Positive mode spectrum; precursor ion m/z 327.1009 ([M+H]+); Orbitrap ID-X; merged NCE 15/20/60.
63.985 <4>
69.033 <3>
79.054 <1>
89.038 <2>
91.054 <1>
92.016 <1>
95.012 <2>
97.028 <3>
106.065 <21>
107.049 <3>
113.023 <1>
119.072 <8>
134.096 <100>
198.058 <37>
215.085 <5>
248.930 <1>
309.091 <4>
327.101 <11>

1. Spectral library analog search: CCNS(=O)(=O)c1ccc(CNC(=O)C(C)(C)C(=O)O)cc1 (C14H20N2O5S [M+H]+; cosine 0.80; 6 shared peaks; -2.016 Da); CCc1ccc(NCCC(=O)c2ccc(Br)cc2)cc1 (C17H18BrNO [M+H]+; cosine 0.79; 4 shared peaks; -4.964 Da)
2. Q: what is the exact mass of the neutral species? 326.0936
3. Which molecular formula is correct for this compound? C14H18N2O5S
4. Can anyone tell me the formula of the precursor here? C14H19N2O5S+
5. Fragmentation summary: 309.091 C14H17N2O4S+, 215.085 C9H15N2O2S+, 198.058 C9H12NO2S+, 106.065 C7H8N+, 63.985 H2NOS+
6. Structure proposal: CCNS(=O)(=O)c1ccc(CNC(=O)C2(C(=O)O)CC2)cc1
